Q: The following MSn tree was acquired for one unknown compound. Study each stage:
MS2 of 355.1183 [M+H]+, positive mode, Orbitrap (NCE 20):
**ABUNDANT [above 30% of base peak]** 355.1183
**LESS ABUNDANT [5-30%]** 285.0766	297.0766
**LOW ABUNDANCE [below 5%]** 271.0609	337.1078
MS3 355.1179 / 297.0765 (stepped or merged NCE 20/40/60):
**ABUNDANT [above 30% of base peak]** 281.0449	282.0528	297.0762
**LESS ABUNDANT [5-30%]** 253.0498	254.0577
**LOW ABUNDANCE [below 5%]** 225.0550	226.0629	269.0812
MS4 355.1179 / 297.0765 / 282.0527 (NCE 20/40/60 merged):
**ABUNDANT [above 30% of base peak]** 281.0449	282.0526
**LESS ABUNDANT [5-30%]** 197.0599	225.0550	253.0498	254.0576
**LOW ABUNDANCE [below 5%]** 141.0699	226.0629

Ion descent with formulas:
C20H19O6+, minus C3H6O gives C17H13O5+, minus CH3 gives C16H10O5+
FORMULA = C20H18O6
CLASS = 1-benzopyrans
NAME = Chaetoxanthone B
SMILES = COc1cccc2oc3cc4c(c(O)c3c(=O)c12)C1CCCC(C)(O4)O1
